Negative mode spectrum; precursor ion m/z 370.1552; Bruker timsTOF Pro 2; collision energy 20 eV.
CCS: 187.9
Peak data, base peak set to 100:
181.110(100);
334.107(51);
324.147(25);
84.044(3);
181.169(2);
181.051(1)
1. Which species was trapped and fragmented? [M+HCOO]-
2. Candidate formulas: C13H25ClFN3O3 (+0.5 ppm), C14H23N5O2S (-0.8 ppm), C14H28FNO2S2 (+7.5 ppm), C21H24ClN (-8.4 ppm), C10H23N5O7 (-8.5 ppm); 29 CHNOPSFCl formulas within 10 ppm
3. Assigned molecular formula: C14H23N5O2S
4. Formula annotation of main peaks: 324.147 C14H22N5O2S-; 181.110 C8H13N4O-
5. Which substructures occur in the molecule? urea; thioether; morpholine
6. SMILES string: CCn1cnnc1C1CN(C(=O)NCC2CCCS2)CCO1
